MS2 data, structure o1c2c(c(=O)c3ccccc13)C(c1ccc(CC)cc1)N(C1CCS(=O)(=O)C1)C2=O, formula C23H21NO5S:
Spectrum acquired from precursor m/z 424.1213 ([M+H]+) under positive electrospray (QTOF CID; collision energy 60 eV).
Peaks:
dominant, > 30 %:
172.0396 [C10H6NO2+],200.0347 [C11H6NO3+]
intermediate, 5–30 %:
117.0701 [C9H9+],119.0164 [C4H7O2S+],121.0289,128.0625 [C10H8+],143.0862 [C11H11+],158.0970 [C11H12N+],226.0498 [C13H8NO3+],234.0674 [C16H10O2+],247.0754 [C17H11O2+],248.0768 [C13H14NO2S+],249.0794,261.0894 [C18H13O2+],290.0810 [C18H12NO3+],301.0736 [C19H11NO3+]
Ion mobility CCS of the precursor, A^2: 199.4
